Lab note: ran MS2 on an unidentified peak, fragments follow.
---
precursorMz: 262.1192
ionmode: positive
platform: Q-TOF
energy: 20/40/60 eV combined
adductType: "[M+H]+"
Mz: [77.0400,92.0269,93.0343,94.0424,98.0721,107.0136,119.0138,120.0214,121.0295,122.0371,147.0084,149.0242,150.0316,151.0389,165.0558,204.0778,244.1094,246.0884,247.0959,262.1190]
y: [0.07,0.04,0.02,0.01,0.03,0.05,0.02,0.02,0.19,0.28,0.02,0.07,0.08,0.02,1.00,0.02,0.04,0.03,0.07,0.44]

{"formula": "C13H15N3O3", "smiles": "c1cc(OC)c(OC)c(C(=O)Nc2cnn(C)c2)c1"}
